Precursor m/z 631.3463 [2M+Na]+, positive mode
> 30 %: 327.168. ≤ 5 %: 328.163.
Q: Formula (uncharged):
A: C17H24N2O3
Q: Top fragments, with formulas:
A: 327.168 C17H24N2NaO3+
Q: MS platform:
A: Bruker timsTOF Pro 2
Q: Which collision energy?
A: 40 eV
Q: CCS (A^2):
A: 247.3
